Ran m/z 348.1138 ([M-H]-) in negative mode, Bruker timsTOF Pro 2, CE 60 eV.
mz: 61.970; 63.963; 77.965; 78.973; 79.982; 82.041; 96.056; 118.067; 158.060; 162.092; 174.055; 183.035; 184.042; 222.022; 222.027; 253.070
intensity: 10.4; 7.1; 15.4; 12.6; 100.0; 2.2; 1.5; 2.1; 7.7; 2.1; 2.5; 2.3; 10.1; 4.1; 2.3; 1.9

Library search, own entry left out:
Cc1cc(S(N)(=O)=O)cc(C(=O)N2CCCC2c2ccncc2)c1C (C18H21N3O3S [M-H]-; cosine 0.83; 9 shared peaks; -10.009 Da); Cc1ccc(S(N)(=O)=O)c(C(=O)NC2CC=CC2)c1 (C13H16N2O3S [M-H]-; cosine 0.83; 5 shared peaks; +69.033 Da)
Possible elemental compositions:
C15H19N5O3S (+0.6 ppm), C8H25ClN7O2PS (-1.7 ppm), C17H20ClN3O3 (+5.0 ppm), C13H18F3N5OS (+7.6 ppm), C11H21ClN7O2P (+8.0 ppm); 76 CHNOPSFCl formulas within 10 ppm
Formula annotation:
C15H19N5O3S
Product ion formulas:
79.982 H2NO2S-, 78.973 HNO2S-, 77.965 NO2S-
Connectivity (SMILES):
Cc1cc(C(=O)N2CCn3c(C)nnc3C2)cc(S(N)(=O)=O)c1C
